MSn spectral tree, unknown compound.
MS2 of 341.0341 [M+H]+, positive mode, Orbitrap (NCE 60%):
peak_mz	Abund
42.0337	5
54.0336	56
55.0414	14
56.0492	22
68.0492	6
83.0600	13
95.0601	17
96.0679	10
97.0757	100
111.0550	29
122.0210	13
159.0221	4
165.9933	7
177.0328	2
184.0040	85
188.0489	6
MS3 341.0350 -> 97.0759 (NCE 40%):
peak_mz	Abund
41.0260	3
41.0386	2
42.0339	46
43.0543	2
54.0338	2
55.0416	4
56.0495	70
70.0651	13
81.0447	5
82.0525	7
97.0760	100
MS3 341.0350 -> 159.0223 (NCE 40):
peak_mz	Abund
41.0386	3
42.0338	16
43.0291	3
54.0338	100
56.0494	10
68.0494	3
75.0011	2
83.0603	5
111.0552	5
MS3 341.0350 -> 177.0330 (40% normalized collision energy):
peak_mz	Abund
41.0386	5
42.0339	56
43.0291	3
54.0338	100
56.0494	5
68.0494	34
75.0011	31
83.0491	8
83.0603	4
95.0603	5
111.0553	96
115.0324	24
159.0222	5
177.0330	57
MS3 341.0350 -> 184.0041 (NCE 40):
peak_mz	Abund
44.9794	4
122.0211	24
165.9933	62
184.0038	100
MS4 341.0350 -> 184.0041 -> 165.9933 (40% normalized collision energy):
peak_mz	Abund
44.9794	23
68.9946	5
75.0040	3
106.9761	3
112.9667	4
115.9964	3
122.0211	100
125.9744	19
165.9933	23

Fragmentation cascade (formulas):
C10H12F3N4O2S2+ -(C5H3F3N2O2S2)-> C5H9N2+
C10H12F3N4O2S2+ -(C5H5F3N2S)-> C5H7N2O2S+
FORMULA: C10H11F3N4O2S2
SMILES: Cc1cnn(C)c1S(=O)(=O)NCc1nc(C(F)(F)F)cs1
